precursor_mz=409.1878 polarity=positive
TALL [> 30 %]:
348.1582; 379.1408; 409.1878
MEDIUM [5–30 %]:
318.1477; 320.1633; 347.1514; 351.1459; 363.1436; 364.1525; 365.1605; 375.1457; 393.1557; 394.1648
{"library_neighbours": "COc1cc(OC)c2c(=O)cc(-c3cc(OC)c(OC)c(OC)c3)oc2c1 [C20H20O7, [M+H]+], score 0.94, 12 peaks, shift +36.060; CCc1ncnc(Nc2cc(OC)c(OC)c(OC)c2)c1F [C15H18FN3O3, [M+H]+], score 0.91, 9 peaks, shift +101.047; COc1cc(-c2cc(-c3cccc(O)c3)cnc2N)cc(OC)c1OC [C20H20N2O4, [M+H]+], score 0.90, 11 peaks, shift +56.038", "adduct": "[M+H]+", "candidate_formulas": "C22H30ClFN2S (+0.7 ppm), C21H32Cl2F2O (+1.7 ppm), C22H24N4O4 (+1.9 ppm), C20H26F2N4OS (+2.4 ppm), C13H29N8O3PS (-3.8 ppm); 61 CHNOPSFCl formulas within 5 ppm", "formula": "C22H24N4O4", "fragments": "393.1557 C21H21N4O4+; 379.1408 C20H19N4O4+; 375.1457 C21H19N4O3+; 365.1605 C20H21N4O3+; 351.1459 C19H19N4O3+", "smiles": "COc1cc(-c2cc(-c3ccncc3)nc(N3CCOCC3)n2)cc(OC)c1OC", "instrument": "Orbitrap ID-X", "collision_energy": "NCE 45%"}
